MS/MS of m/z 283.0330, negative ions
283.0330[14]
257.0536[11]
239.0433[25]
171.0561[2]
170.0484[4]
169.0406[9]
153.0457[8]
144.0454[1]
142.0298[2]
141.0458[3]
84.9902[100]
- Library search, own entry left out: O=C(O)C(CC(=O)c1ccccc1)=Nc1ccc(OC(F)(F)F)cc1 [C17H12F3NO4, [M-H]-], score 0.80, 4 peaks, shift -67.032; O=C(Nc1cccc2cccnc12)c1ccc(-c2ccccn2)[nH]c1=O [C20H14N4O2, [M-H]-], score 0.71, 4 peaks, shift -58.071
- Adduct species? [M-H]-
- Neutral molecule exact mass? 284.0409
- What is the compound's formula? C12H7F3N2O3
- Exercise: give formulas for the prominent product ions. 239.0433 C11H6F3N2O-; 170.0484 C10H6N2O-; 169.0406 C10H5N2O-; 153.0457 C10H5N2-; 84.9902 CF3O-
- Assigned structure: c1cc(-c2cncc(C(=O)O)n2)ccc1OC(F)(F)F
- Instrument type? Orbitrap ID-X, MSn scans merged into one pseudo-MS2
- Energy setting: merged NCE 20/30/40/60
